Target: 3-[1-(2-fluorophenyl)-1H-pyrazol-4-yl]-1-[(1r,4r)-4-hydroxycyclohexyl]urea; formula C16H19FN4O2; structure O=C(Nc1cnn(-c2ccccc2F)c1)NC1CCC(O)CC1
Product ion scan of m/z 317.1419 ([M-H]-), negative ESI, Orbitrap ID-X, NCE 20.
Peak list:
Strong at m/z 140.071,176.062,317.140.
Medium at m/z 41.998,149.052,150.067,156.056.
Weak at m/z 202.041.
